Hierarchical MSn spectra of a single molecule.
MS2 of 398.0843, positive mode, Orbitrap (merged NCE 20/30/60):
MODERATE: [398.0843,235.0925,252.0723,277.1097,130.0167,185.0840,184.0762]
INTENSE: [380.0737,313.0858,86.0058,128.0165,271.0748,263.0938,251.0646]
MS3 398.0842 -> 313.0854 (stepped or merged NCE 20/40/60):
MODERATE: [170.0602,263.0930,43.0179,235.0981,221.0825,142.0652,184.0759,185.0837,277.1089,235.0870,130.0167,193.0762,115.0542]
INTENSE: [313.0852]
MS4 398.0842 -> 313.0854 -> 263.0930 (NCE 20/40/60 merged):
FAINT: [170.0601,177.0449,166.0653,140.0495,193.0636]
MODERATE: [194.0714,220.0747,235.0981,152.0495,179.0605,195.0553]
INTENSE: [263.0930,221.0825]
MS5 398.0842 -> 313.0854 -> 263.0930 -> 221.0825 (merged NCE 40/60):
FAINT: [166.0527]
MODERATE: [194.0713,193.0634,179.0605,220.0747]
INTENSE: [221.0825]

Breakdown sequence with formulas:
C19H17ClN5OS+ -(C3H3NS)-> C16H14ClN4O+ -(CH3Cl)-> C15H11N4O+ -(C2H2O)-> C13H9N4+
{"adduct": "[M+H]+", "formula": "C19H16ClN5OS", "smiles": "CC(O)(C#Cc1ccc2c(c1)N(c1nc(N)ncc1Cl)CC2)c1nccs1"}
